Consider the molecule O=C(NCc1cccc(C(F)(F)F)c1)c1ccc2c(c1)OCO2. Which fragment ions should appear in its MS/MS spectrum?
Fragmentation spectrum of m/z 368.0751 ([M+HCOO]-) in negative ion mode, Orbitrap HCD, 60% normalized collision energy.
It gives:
DOMINANT (30-100%): [44.9977]
INTERMEDIATE (5-30%): [91.0183; 145.0262]
MINOR (0-5%): [93.0340; 109.0289; 121.0289; 200.0320]
